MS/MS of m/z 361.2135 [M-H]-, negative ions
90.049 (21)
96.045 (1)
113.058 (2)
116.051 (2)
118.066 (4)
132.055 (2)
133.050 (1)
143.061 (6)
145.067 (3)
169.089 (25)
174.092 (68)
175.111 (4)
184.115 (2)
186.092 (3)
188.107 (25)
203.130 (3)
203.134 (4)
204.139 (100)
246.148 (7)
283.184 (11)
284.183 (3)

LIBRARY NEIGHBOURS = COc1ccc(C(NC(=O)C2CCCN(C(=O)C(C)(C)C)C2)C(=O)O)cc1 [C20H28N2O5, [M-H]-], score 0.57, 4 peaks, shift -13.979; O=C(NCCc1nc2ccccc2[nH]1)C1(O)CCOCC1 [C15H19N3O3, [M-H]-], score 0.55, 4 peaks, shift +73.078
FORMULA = C20H30N2O4
PRECURSOR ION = C20H29N2O4-
RDBE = 7
SMILES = CC1CN(Cc2ccc(C(=O)NC(C)(C)CCC(=O)O)cc2)CC(C)O1
INSTRUMENT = Bruker timsTOF Pro 2
COLLISION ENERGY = 60 eV
CCS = 205.8
